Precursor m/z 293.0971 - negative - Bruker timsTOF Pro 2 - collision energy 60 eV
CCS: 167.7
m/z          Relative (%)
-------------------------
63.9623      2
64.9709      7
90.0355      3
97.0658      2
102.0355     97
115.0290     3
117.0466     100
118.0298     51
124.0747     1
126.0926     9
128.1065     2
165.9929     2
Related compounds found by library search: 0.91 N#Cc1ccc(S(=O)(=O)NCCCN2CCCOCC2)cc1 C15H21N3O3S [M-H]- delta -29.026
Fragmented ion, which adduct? [M-H]-
What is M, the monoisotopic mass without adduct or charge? 294.1038
Possible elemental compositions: C14H18N2O3S (+1.9 ppm), C12H20FO5P (+3.9 ppm), C11H17ClF2N4O (-5.2 ppm), C8H19N6O2PS (+5.4 ppm); 37 CHNOPSFCl formulas within 10 ppm
From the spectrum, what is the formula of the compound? C14H18N2O3S
Inferred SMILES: N#Cc1ccc(S(=O)(=O)NCC2CCCC(O)C2)cc1
Which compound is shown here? 4-cyano-N-[(3-hydroxycyclohexyl)methyl]benzene-1-sulfonamide
